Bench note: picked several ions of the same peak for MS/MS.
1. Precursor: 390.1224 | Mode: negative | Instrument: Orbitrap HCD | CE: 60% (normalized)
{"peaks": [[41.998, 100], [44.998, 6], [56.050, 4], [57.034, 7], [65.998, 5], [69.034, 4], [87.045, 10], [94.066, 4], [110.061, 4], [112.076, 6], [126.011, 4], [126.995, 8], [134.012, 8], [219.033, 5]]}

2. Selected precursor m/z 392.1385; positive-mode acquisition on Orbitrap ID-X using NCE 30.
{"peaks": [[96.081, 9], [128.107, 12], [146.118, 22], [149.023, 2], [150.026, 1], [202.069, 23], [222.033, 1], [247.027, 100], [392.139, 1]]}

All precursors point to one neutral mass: 391.1297 from 390.1224 as [M-H]-, 391.1312 from 392.1385 as [M+H]+.
formula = C19H22ClN3O4
fragments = from the [M+H]+ precursor, 247.027 C12H8ClN2O2+, 146.118 C7H16NO2+, 128.107 C7H14NO+, 96.081 C6H10N+
smiles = COCC1(O)CCN(C(=O)Nc2ccnc(Oc3ccccc3Cl)c2)CC1
